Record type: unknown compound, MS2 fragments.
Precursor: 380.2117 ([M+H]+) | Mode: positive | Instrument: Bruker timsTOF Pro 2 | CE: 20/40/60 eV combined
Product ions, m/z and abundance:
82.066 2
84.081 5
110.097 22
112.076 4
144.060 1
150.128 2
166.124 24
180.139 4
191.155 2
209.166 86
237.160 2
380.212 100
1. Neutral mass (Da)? 379.2042
2. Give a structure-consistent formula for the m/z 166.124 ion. C10H16NO+
3. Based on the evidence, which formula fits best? C18H29N5O2S
4. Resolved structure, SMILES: CC(C)c1nnc(NC(=O)CN2CCC(CN3CCCCC3=O)CC2)s1
